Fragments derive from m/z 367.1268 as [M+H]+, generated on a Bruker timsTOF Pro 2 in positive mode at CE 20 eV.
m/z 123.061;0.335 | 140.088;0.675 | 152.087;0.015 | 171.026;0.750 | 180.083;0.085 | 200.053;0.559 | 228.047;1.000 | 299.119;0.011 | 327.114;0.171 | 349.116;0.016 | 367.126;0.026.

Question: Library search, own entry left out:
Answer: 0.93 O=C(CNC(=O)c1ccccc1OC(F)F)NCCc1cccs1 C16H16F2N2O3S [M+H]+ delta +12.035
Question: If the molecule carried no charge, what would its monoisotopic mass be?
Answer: 366.1191
Question: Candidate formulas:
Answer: C18H17F3N2O3 (+1.1 ppm), C16H28ClO3PS (+2.7 ppm), C26H16F2 (-6.8 ppm), C10H18F4N4O6 (+8.9 ppm); 117 CHNOPSFCl formulas within 10 ppm
Question: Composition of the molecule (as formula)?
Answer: C18H17F3N2O3
Question: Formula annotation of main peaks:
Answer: 327.114 C18H16FN2O3+, 228.047 C10H8F2NO3+, 123.061 C8H8F+
Question: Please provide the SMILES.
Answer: O=C(CNC(=O)c1ccccc1OC(F)F)NCCc1ccc(F)cc1
